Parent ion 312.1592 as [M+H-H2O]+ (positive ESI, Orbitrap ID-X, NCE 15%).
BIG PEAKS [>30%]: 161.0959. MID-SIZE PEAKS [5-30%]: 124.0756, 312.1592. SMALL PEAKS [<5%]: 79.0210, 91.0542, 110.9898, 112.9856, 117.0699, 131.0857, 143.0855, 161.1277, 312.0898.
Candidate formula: C19H23NO4. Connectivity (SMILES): Cc1ccc(C(O)CNC(=O)C2(c3ccccc3)CCOCC2)o1.
